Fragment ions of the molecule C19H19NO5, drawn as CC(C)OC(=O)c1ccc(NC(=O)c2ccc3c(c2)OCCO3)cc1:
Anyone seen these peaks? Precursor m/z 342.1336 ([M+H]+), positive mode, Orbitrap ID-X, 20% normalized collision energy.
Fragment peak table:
n,Product m/z,I
1,137.0595,11
2,163.0389,12
3,164.0340,5
4,256.0971,5
5,300.0873,23
6,342.1340,100
